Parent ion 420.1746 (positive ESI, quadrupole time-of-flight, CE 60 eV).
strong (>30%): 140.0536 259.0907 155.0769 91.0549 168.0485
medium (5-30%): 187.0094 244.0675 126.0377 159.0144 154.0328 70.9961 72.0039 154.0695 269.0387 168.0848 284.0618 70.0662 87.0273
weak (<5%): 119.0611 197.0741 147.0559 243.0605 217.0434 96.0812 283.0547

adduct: [M+H]+
neutral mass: 419.1667
formula: C24H25N3O2S
fragments: 259.0907 C14H15N2OS+, 244.0675 C13H12N2OS+, 168.0485 C8H10NOS+, 140.0536 C7H10NS+, 91.0549 C7H7+
diagnostic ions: 91.0549 = benzyl/tropylium
name: 1-benzyl-5-[4-methyl-2-(propan-2-yl)-1,3-thiazole-5-carbonyl]-2,3,4,5-tetrahydro-1H-1,5-benzodiazepin-2-one
smiles: Cc1nc(C(C)C)sc1C(=O)N1CCC(=O)N(Cc2ccccc2)c2ccccc21
